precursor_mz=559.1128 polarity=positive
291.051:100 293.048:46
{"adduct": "[2M+Na]+", "neutral_mass": "268.0615", "formula": "C12H13ClN2O3", "instrument": "Bruker timsTOF Pro 2", "collision_energy": "stepped 20/40/60 eV", "ccs": "221.4"}
